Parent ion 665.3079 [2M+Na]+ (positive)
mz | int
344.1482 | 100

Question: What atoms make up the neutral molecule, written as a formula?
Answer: C18H19N5O
Question: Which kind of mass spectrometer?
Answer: Bruker timsTOF Pro 2
Question: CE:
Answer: 60 eV
Question: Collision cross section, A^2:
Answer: 276.8
